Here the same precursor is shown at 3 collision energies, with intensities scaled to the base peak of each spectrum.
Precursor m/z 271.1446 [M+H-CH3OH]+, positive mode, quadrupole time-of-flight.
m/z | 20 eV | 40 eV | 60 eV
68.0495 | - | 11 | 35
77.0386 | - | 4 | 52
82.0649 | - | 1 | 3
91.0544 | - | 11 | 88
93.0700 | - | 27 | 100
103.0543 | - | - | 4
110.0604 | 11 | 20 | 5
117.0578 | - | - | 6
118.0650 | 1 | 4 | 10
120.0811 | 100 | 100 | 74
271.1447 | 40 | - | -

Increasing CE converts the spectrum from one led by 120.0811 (C8H10N+) to one led by 93.0700 (C7H9+).
Main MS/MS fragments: 120.0811 C8H10N+; 118.0650 C8H8N+; 110.0604 C6H8NO+; 93.0700 C7H9+; 91.0544 C7H7+; 77.0386 C6H5+; 68.0495 C4H6N+. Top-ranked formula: C17H22N2O3. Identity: 3-(3,5-dimethyl-1,2-oxazol-4-yl)-N-{[2-(methoxymethyl)phenyl]methyl}propanamide. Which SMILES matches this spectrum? COCc1ccccc1CNC(=O)CCc1c(C)noc1C.
